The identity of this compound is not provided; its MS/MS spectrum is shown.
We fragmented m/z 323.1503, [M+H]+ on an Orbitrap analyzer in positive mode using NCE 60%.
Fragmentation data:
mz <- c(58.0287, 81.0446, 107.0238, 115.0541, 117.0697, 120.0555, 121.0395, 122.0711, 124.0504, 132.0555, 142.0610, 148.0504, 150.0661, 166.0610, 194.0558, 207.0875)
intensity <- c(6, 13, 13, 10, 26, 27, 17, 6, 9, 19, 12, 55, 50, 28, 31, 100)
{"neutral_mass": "322.1430", "precursor_ion": "C18H19N4O2+", "formula": "C18H18N4O2", "smiles": "CN(C(=O)c1cc(=O)[nH]c2ncn(C)c12)C1Cc2ccccc2C1"}
